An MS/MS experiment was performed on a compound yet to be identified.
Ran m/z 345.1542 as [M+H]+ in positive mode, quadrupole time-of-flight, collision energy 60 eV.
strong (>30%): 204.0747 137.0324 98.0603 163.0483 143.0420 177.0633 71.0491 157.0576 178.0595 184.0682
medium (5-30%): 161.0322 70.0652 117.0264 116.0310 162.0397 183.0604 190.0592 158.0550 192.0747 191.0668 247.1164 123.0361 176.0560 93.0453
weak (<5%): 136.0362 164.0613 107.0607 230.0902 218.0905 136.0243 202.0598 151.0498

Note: [M+H]+ assumed; M = 345.1542 - 1.0073 = 344.1469 Da.
Mass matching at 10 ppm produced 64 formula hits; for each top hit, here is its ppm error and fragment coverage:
C16H23F2N2O2P +1.2 ppm, 98%
C15H19F3N4O2 +2.7 ppm, 98%
C13H16N10O2 +3.4 ppm, 99%
Fragment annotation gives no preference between C15H19F3N4O2 and C13H16N10O2; C15H19F3N4O2 is the formula (+2.7 ppm, RDBE 7).
Product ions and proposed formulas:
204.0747 C8H9F3N3+, loss of C7H11NO2
163.0483 C6H6F3N2+, loss of C9H14N2O2
143.0420 C6H5F2N2+, loss of C9H15FN2O2
98.0603 C5H8NO+, loss of C10H12F3N3O
71.0491 C4H7O+, loss of C11H13F3N4O
Hence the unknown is Cc1nc(N2CCN(C(=O)C3CCCO3)CC2)cc(C(F)(F)F)n1, corresponding to C15H19F3N4O2.
Why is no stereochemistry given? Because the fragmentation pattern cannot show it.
